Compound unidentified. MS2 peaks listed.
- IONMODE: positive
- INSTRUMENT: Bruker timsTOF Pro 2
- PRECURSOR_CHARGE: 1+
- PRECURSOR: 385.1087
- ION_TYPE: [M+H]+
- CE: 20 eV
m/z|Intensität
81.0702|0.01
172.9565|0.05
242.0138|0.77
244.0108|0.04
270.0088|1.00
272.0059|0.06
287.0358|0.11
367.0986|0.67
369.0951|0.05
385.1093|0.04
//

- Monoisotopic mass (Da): 384.1007
- Determine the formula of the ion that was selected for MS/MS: C18H23Cl2N2O3+
- Formula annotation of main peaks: 367.0986 C18H21Cl2N2O2+, 270.0088 C12H10Cl2NO2+, 242.0138 C11H10Cl2NO+
- Annotation, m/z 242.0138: C11H10Cl2NO+
- Which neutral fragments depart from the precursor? H2O (water) to 367.0986
- Anyone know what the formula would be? C18H22Cl2N2O3
- Degrees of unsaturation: 8
- Which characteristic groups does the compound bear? amide; alcohol; benzene ring; pyrrolidine; aryl chloride
- SMILES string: O=C(NCCC1(O)CCC1)C1CCCN1C(=O)c1cc(Cl)cc(Cl)c1
